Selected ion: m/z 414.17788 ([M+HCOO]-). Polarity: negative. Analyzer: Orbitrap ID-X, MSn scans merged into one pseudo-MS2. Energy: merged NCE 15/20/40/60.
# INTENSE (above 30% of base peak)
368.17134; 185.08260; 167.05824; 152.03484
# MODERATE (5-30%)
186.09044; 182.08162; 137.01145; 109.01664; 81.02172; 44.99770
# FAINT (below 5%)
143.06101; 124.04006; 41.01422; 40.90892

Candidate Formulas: C19H23N5O3 (-1.1 ppm), C11H25ClFN9O2 (-1.9 ppm), C14H26F3N5OS (-3.6 ppm), C16H24FN5O4 (-4.2 ppm); 26 CHNOPSFCl formulas within 5 ppm
Formula: C19H23N5O3
Fragments: 368.17134 C19H22N5O3-, 186.09044 C10H10N4-, 182.08162 C9H12NO3-, 143.06101 C9H7N2-
Rdbe: 11
Class: Organoheterocyclic compounds > Diazanaphthalenes > Benzodiazines
Groups: methoxy; aniline nitrogen; benzene ring; pyrimidine
Smiles: COc1cc(NCc2ccc3nc(N)nc(N)c3c2C)cc(OC)c1OC
Name: trimetrexate
